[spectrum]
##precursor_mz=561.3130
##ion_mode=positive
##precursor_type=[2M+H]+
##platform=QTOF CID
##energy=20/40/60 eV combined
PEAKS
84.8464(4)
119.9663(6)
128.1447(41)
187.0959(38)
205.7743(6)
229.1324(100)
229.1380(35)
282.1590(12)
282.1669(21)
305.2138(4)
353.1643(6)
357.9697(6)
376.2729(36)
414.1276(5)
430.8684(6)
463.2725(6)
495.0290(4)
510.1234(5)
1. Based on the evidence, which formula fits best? C13H20N4O3
2. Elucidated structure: CC(C)C1CCN(C(=O)c2[nH]c(=O)[nH]c(=O)c2N)CC1
